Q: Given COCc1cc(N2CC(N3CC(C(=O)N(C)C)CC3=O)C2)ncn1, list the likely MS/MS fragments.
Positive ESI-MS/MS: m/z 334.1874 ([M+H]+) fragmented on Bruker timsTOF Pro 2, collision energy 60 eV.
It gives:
66.034 9 C4H4N+
72.045 13 C3H6NO+
92.050 100 C6H6N+
93.046 60 C5H5N2+
94.066 5 C6H8N+
98.060 6 C5H8NO+
107.061 7 C6H7N2+
118.053 8 C7H6N2+
119.061 66 C7H7N2+
122.061 7 C7H8NO+
134.072 6 C7H8N3+
140.072 10 C7H10NO2+
146.071 31 C8H8N3+
147.079 22
152.083 15 C7H10N3O+
175.098 5 C9H11N4+
CCS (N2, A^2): 184.4
